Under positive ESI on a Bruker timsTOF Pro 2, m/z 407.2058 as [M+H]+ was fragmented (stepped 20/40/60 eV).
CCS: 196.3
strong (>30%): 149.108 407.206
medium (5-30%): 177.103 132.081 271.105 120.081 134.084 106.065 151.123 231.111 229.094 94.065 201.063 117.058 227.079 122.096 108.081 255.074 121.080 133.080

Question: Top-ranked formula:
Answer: C21H25F3N4O
Question: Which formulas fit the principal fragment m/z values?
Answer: 271.105 C13H14F3N2O+; 177.103 C10H13N2O+; 151.123 C9H15N2+; 149.108 C9H13N2+; 134.084 C8H10N2+; 132.081 C9H10N+; 120.081 C8H10N+; 106.065 C7H8N+
Question: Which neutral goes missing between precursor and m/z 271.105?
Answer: C8H12N2
Question: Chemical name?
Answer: 2-{1-methyl-1H,2H,3H,4H-pyrrolo[1,2-a]pyrazin-2-yl}-N-[2-(pyrrolidin-1-yl)-5-(trifluoromethyl)phenyl]acetamide
Question: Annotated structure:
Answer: CC1c2cccn2CCN1CC(=O)Nc1cc(C(F)(F)F)ccc1N1CCCC1
